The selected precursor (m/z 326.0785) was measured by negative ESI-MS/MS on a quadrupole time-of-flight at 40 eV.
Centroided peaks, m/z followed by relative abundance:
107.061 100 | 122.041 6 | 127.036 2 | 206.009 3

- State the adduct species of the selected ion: [M-H]-
- Exact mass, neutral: 327.0853
- Give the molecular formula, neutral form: C14H15F2N3O2S
- For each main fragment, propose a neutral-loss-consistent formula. 206.009 C7H6F2NO2S-; 107.061 C6H7N2-
- Best-matching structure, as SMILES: Cc1nccnc1CCNS(=O)(=O)c1ccc(C(F)F)cc1
